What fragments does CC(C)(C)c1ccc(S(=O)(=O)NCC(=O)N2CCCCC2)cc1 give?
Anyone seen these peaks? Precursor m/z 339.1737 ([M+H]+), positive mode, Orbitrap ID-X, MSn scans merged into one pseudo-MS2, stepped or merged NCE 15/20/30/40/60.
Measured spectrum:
57.070 2
69.070 16
84.081 4
86.096 16
91.054 12
105.070 13
112.075 11
151.112 5
161.107 21
181.068 3
197.063 4
205.064 4
210.095 3
293.168 3
321.163 12
339.173 100
